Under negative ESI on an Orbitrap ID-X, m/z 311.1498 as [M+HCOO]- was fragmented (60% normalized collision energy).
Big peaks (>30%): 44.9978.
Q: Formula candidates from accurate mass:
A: C15H22O4 (-0.8 ppm), C10H23ClN4O2 (+2.4 ppm), C9H23N4O3P (+3.1 ppm), C16H23FS (+4.3 ppm), C8H19FN6O3 (+5.0 ppm); 7 CHNOPSFCl formulas within 5 ppm
Q: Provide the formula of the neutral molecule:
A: C15H22O4
Q: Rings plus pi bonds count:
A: 5
Q: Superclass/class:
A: Terpene lactones
Q: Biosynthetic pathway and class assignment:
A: Terpenoids / Sesquiterpenoids
Q: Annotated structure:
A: CC1=C2C3OC(=O)C(C)C3(O)CCC2(C)CCC1O
Q: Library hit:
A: (3R,3aR,5aR,8R,9bS)-3a,8-dihydroxy-3,5a,9-trimethyl-3a,4,5,5a,6,7,8,9b-octahydronaphtho[1,2-b]furan-2(3H)-one
Q: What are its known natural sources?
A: Sphaeranthus indicus, Grangea maderaspatana
